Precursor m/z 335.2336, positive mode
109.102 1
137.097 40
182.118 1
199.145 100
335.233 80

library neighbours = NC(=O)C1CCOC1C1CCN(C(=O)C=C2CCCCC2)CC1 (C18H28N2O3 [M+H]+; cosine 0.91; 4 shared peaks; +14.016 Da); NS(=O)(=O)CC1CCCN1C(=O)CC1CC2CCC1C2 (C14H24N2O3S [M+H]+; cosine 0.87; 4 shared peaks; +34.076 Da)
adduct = [M+H]+
formula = C19H30N2O3
smiles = CC1CCC(=CC(=O)N2CCC(C3OCCC3C(N)=O)CC2)CC1
instrument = Bruker timsTOF Pro 2
collision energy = 20 eV
ccs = 186.4
